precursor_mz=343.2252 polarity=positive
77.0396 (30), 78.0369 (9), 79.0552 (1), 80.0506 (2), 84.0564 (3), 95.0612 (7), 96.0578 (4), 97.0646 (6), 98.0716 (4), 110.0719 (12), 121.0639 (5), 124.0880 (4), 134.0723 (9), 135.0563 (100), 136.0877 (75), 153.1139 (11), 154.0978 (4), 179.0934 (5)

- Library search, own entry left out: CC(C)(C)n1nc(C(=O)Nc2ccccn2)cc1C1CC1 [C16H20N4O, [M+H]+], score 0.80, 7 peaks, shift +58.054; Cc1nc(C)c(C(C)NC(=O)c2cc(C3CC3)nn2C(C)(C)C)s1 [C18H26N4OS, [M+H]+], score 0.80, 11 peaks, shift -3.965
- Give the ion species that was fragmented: [M+H]+
- Possible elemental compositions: C18H26N6O (+3.3 ppm), C13H32FN4O3P (-4.9 ppm), C23H28F2 (+5.9 ppm), C20H35ClS (+9.1 ppm), C12H31FN6O2S (-9.9 ppm); 25 CHNOPSFCl formulas within 10 ppm
- Top-ranked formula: C18H26N6O
- In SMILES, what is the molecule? Cc1nnc2n1CC(NC(=O)c1cc(C3CC3)n(C(C)(C)C)n1)CC2
- MS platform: Bruker timsTOF Pro 2
- Energy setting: 60 eV
- CCS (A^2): 192.3
